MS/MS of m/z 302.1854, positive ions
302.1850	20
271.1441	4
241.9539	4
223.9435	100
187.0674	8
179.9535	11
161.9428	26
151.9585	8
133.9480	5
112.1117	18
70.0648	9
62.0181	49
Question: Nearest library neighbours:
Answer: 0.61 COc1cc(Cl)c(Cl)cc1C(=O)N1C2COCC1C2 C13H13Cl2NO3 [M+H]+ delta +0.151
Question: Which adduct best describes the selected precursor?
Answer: [M+H]+
Question: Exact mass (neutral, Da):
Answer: 301.1790
Question: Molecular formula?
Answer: C17H23N3O2
Question: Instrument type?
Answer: Orbitrap ID-X
Question: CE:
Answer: NCE 20
